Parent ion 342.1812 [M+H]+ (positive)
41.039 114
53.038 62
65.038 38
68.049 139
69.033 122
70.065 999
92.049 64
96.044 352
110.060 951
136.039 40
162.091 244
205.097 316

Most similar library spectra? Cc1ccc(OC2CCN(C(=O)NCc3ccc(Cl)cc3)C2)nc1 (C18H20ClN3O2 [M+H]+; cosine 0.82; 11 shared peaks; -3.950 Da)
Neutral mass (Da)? 341.1739
Candidate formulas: C19H23N3O3 (-0.1 ppm), C16H27ClF3NO (+1.7 ppm), C12H29ClN5O2P (-2.4 ppm); 20 CHNOPSFCl formulas within 5 ppm
What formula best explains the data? C19H23N3O3
Note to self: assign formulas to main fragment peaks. 205.097 C11H13N2O2+; 162.091 C10H12NO+; 110.060 C6H8NO+; 96.044 C5H6NO+; 70.065 C4H8N+; 69.033 C4H5O+; 68.049 C4H6N+; 41.039 C3H5+
Detected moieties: urea, benzene ring, pyridine, pyrrolidine
Resolved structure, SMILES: CCOc1ccccc1NC(=O)N1CCC(Oc2ccc(C)cn2)C1
Instrument: Orbitrap ID-X
Which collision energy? NCE 60
